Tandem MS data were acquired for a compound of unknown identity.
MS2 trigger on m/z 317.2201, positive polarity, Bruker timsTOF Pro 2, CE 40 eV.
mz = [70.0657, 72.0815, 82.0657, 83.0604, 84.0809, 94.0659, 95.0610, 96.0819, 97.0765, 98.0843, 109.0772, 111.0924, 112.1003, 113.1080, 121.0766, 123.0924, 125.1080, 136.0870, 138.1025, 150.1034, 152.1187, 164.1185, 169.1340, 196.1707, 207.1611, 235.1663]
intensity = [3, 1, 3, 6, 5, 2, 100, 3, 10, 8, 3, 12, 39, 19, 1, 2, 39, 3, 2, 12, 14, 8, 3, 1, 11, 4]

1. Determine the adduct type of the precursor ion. [M+H]+
2. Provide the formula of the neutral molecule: C15H24N8
3. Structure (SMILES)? C1CC1n1nnnc1CN1CCN(Cc2nccn2C)C(C)C1
